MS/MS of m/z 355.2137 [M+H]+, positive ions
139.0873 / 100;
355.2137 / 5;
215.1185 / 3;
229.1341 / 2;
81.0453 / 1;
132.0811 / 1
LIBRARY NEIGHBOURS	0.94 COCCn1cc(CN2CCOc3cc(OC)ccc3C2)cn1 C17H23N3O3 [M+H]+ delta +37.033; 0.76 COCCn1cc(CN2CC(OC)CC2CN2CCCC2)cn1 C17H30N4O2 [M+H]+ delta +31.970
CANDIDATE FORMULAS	C20H26N4O2 (+2.4 ppm), C10H27FN10OS (-2.8 ppm), C13H31FN6S2 (+8.1 ppm), C14H31ClN4O4 (+8.6 ppm), C13H31N4O5P (+9.1 ppm); 38 CHNOPSFCl formulas within 10 ppm
FORMULA	C20H26N4O2
GROUPS	amide; methoxy; tertiary amine; benzene ring; pyrazole
SMILES	COCCn1cc(CN2Cc3ccccc3CC2C(=O)NC2CC2)cn1
INSTRUMENT	Bruker timsTOF Pro 2
COLLISION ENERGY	20 eV
CCS	186.8
